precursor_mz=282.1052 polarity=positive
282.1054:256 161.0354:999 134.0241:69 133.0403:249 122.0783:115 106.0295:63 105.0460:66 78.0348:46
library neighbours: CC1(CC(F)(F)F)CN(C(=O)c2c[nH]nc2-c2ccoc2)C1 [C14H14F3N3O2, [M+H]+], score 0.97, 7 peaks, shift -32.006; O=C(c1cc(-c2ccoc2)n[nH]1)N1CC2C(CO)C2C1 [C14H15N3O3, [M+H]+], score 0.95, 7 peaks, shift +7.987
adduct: [M+H]+
candidate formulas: C13H13F2N3O2 (+1.2 ppm), C8H14ClF2N7 (+4.3 ppm), C7H15F4N3O4 (-6.9 ppm), C8H16FN5O3S (+7.6 ppm); 23 CHNOPSFCl formulas within 10 ppm
formula: C13H13F2N3O2
smiles: O=C(c1cc(-c2ccoc2)n[nH]1)N1CC(CC(F)F)C1
instrument: Bruker timsTOF Pro 2
collision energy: stepped 20/40/60 eV
ccs: 160.5
